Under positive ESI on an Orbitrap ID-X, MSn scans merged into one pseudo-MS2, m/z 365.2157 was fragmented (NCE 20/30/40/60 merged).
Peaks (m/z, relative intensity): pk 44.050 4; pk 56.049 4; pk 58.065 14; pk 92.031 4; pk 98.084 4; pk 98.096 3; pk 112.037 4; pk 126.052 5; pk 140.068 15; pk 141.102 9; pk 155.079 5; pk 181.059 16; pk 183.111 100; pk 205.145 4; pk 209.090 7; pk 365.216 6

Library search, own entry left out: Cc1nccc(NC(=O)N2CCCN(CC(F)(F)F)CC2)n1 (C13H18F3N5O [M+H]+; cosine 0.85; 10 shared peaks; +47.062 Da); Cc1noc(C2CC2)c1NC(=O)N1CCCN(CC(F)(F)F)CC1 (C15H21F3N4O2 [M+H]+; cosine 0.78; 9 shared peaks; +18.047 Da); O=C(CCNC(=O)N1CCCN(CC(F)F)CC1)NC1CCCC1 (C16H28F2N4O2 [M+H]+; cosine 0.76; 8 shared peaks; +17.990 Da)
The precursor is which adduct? [M+H]+
Empirical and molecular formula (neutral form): C16H27F3N4O2
IHD? 4
What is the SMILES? CC(=O)N1CCC(CNC(=O)N2CCCN(CC(F)(F)F)CC2)CC1
